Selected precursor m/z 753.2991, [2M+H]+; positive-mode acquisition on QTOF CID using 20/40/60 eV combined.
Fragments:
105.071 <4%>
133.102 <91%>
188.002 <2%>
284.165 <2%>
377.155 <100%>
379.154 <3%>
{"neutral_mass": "376.1457", "precursor_ion": "C38H49N4O8S2+", "fragments": "133.102 C10H13+; 105.071 C8H9+", "formula": "C19H24N2O4S", "rdbe": "9", "groups": "amide, sulfonamide, benzene ring, furan", "smiles": "CNS(=O)(=O)c1cc(C(=O)N(Cc2ccc(C(C)C)cc2)C2CC2)co1"}
